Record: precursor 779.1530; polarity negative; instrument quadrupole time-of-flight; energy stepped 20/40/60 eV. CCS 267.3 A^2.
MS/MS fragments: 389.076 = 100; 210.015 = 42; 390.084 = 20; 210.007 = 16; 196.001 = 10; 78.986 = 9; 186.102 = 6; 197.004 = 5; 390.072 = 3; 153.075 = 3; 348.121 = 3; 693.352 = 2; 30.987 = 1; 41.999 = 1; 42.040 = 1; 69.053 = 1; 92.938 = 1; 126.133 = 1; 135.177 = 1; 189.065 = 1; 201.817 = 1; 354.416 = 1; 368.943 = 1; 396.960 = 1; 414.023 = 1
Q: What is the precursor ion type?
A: [2M-H]-
Q: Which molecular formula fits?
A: C14H16F2N4O5S
Q: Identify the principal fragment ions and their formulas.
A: 78.986 CH3O2S-
Q: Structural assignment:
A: COc1ccc(NC(=O)Cn2nc(C(F)F)c(S(C)(=O)=O)n2)cc1OC
